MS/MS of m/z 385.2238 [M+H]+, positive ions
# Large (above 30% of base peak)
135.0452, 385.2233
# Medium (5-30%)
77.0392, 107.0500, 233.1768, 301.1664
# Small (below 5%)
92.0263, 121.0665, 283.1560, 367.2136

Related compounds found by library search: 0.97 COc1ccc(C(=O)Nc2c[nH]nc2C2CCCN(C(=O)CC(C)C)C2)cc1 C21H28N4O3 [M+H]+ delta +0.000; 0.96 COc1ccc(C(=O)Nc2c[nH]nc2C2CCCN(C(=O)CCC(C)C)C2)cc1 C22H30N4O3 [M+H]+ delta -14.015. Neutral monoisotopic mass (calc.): 384.2161. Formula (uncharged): C21H28N4O3. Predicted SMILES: CCCCC(=O)N1CCCC(c2n[nH]cc2NC(=O)c2ccc(OC)cc2)C1. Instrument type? Bruker timsTOF Pro 2. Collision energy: 20/40/60 eV combined. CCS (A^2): 196.2.
